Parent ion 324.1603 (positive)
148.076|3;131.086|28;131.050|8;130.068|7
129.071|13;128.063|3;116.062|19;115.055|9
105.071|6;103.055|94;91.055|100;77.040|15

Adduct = [M+H]+
Formula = C20H21NO3
Name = 2-{2-[(1-phenylcyclobutyl)formamido]ethyl}benzoic acid
Smiles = O=C(O)c1ccccc1CCNC(=O)C1(c2ccccc2)CCC1
Instrument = Bruker timsTOF Pro 2
Collision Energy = 60 eV
Ccs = 176.2
